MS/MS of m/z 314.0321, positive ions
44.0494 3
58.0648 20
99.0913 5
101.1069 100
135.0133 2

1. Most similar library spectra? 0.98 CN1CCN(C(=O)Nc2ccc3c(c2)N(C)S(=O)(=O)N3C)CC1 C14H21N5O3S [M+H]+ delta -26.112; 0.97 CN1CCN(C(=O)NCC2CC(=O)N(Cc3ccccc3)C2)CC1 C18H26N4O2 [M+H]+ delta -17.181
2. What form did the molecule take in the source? [M+H]+
3. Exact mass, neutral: 313.0248
4. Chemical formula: C12H16BrN3S
5. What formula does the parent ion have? C12H17BrN3S+
6. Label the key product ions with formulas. 101.1069 C5H13N2+, 99.0913 C5H11N2+, 58.0648 C3H8N+
7. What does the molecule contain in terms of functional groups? tertiary amine, aniline nitrogen, benzene ring, piperazine, aryl bromide
8. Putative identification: N-(4-bromophenyl)-4-methylpiperazine-1-carbothioamide
9. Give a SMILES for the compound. CN1CCN(C(=S)Nc2ccc(Br)cc2)CC1
10. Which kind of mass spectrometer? Orbitrap ID-X
11. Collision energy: merged NCE 15/20/60
